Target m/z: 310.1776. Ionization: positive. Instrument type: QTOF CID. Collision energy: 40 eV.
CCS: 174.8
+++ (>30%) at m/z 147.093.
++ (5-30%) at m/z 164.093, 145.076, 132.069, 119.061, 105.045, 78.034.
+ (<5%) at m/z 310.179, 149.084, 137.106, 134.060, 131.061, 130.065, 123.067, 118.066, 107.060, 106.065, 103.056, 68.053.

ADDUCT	[M+H]+
FORMULA	C16H19N7
NAME	N-{5-ethyl-[1,2,4]triazolo[1,5-a]pyrimidin-7-yl}-1-(pyridin-2-yl)pyrrolidin-3-amine
SMILES	CCc1cc(NC2CCN(c3ccccn3)C2)n2ncnc2n1
